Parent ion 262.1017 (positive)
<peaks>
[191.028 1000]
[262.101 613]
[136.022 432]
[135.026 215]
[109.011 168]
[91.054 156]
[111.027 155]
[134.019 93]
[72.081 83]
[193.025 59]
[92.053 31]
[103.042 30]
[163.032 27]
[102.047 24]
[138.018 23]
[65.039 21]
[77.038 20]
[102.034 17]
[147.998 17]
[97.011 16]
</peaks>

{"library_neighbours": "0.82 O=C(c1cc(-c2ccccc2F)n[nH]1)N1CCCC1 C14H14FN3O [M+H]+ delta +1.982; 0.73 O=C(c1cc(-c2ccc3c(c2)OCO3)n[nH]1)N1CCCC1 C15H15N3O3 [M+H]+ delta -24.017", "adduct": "[M+H]+", "formula": "C13H15N3OS", "neutral_losses": "C4H9N (pyrrolidine) to 191.028", "rdbe": "8", "smiles": "Cc1ccc(-c2cc(C(=O)N3CCCC3)n[nH]2)s1", "instrument": "Bruker timsTOF Pro 2", "collision_energy": "20/40/60 eV combined", "ccs": "159.0"}
